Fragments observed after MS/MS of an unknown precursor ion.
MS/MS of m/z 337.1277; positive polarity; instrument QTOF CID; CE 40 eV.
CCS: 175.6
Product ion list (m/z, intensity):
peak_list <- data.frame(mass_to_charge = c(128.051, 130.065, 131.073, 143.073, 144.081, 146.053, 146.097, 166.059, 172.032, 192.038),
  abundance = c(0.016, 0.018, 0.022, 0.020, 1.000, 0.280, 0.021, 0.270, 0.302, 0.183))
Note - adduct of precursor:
[M+H]+
Give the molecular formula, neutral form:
C16H15F3N4O
Q: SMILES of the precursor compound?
Cn1nc(C(F)(F)F)cc1NC(=O)Cc1cn(C)c2ccccc12
